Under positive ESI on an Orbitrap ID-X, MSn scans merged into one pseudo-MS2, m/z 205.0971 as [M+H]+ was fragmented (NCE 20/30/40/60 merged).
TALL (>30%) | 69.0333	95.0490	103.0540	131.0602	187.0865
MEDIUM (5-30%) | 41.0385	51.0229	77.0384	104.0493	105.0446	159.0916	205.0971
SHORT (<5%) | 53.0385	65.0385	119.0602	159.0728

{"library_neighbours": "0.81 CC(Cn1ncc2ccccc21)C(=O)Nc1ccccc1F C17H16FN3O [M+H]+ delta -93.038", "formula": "C11H12N2O2", "fragments": "187.0865 C11H11N2O+, 131.0602 C8H7N2+, 69.0333 C4H5O+", "smiles": "c1ccc2cnn(CC(C)C(=O)O)c2c1"}
